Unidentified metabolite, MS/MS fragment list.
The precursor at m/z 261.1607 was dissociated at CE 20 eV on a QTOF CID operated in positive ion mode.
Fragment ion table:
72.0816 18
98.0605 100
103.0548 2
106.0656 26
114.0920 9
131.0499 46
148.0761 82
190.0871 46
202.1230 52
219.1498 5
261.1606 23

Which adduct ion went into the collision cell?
[M+H]+
Anyone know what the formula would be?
C15H20N2O2
Q: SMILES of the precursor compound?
CC(=O)NC(CC(=O)N1CCCC1)c1ccccc1
Exam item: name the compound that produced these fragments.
N-[3-oxo-1-phenyl-3-(pyrrolidin-1-yl)propyl]acetamide
